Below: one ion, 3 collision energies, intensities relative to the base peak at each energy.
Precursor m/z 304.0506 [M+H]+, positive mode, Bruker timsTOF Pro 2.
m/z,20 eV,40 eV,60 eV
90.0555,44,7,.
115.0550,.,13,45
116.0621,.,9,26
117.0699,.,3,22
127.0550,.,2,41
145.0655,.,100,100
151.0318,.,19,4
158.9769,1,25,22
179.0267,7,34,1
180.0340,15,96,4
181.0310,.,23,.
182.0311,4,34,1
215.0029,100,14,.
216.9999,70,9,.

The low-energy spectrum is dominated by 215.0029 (C10H9Cl2O+), the high-energy spectrum by 145.0655 (C10H9O+).
FRAGMENTS	215.0029 C10H9Cl2O+, 179.0267 C10H8ClO+, 158.9769 C7H5Cl2+, 151.0318 C9H8Cl+, 145.0655 C10H9O+, 90.0555 C3H8NO2+
FORMULA	C13H15Cl2NO3
NAME	N-(8,9-dichloro-2,3,4,5-tetrahydro-1-benzoxepin-5-yl)-2-methoxyacetamide
SMILES	COCC(=O)NC1CCCOc2c1ccc(Cl)c2Cl
